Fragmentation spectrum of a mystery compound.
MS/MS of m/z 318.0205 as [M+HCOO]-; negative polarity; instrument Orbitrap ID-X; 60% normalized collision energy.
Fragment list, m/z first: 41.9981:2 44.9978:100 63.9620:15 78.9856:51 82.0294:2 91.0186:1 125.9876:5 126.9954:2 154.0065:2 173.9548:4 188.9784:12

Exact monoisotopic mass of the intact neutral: 273.0226. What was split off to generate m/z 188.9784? C5H7NO3. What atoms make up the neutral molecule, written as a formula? C11H12ClNO3S. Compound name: 4-chloro-N-cyclopropyl-3-methanesulfonylbenzamide. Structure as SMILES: CS(=O)(=O)c1cc(C(=O)NC2CC2)ccc1Cl.
